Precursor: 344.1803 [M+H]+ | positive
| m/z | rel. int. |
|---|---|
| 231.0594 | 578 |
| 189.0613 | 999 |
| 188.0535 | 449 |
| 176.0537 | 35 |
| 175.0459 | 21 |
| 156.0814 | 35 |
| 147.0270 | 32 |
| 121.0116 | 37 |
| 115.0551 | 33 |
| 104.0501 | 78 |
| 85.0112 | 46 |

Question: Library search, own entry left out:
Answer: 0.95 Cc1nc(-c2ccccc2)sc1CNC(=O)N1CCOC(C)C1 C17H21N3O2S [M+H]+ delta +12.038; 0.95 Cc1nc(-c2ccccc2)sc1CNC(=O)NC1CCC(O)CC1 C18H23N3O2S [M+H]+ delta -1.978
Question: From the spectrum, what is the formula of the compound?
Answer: C19H25N3OS
Question: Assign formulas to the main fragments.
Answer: 231.0594 C12H11N2OS+; 189.0613 C11H11NS+; 188.0535 C11H10NS+; 176.0537 C10H10NS+; 104.0501 C7H6N+
Question: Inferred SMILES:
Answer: Cc1nc(-c2ccccc2)sc1CNC(=O)N(C)C1CCCCC1
Question: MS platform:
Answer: Bruker timsTOF Pro 2
Question: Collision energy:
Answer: 60 eV
Question: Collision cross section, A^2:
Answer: 190.9
